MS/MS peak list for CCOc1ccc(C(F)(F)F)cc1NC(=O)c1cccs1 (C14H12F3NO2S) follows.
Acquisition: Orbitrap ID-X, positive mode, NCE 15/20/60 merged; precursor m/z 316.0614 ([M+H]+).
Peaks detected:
79.021   5 | 110.990   100 (C5H3OS+) | 247.064   7 | 256.069   19 | 316.060   9 (C14H13F3NO2S+)
